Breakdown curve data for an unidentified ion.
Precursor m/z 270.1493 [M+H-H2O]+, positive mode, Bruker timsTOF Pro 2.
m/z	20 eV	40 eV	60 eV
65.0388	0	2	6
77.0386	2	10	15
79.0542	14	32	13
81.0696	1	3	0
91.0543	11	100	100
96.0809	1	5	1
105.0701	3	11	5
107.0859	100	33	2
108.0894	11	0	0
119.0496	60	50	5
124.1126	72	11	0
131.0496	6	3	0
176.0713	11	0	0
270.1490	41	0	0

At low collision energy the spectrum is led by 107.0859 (C8H11+); at high energy, 91.0543 (C7H7+) takes over.
Question: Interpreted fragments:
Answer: 176.0713 C10H10NO2+, 124.1126 C8H14N+, 119.0496 C8H7O+, 107.0859 C8H11+, 105.0701 C8H9+, 91.0543 C7H7+, 79.0542 C6H7+, 77.0386 C6H5+
Question: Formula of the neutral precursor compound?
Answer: C17H21NO3
Question: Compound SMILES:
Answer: O=C(NCC1(C2(O)CCC2)CC1)C1COc2ccccc21
